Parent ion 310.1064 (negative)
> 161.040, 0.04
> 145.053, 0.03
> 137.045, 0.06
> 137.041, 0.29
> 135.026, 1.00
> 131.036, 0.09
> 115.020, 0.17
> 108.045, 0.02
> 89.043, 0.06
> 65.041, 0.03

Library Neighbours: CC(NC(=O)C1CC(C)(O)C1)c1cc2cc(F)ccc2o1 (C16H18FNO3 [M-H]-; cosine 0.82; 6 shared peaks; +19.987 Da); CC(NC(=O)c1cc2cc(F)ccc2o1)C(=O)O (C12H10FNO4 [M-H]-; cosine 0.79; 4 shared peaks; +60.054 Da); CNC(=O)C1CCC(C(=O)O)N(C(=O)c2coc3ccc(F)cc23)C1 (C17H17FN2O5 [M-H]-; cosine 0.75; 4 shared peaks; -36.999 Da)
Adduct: [M-H]-
Neutral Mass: 311.1133
Candidate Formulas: C16H16F3NO2 (+1.2 ppm), C10H18F5NO4 (-6.2 ppm), C11H17N7O2S (-8.9 ppm); 44 CHNOPSFCl formulas within 10 ppm
Formula: C16H16F3NO2
Precursor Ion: C16H15F3NO2-
Fragments: 161.040 C10H6FO-, 137.041 C8H6FO-
Rdbe: 8
Smiles: CC(NC(=O)CC1CC(F)(F)C1)c1cc2cc(F)ccc2o1
Instrument: Bruker timsTOF Pro 2
Collision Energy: 60 eV
Ccs: 173.2
